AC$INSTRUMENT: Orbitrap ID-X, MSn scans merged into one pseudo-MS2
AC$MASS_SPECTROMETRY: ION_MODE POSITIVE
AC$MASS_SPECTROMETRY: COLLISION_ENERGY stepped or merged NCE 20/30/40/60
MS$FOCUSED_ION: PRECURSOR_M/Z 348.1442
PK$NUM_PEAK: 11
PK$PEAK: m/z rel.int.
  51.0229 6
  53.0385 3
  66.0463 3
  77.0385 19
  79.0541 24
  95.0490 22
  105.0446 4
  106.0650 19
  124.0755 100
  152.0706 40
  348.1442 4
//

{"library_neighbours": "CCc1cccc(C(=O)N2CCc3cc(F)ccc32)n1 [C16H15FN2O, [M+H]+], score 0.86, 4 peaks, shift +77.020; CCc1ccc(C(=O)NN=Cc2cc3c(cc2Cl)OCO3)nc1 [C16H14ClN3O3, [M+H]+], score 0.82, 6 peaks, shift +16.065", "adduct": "[M+H]+", "formula": "C19H17N5O2", "diagnostic_ions": "77.0385 = phenyl", "groups": "benzene ring, pyridine, imidazole", "smiles": "Cc1cnc(-c2nc(-c3cccc(-n4c(C)c[nH]c4=O)c3)no2)c(C)c1"}
